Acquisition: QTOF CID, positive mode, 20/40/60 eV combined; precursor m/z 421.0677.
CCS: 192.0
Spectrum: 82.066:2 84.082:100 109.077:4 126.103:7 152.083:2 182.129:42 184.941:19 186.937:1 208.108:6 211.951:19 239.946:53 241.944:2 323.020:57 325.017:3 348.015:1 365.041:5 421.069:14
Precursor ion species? [M+H]+
Neutral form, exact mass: 420.0597
Molecular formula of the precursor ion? C18H19BrFN4O2+
MS2 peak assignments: 365.041 C15H15BrFN4O+, 323.020 C14H13BrFN2O+, 239.946 C9H4BrFNO+, 211.951 C8H4BrFN+, 208.108 C10H14N3O2+, 182.129 C9H16N3O+, 126.103 C6H12N3+, 84.082 C5H10N+
Assignment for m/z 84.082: C5H10N+
Lost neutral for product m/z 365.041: C3H4O
Indicative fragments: 84.082 = tetrahydropyridinium (piperidine type)
Determine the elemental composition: C18H18BrFN4O2
How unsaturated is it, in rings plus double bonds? 11
Anyone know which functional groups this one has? amide, benzene ring, indole, piperidine, aryl fluoride, aryl bromide
Suggested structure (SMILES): c12cc(Br)cc(F)c1cc(C(=O)N1CCCCC1c1noc(CC)n1)[nH]2
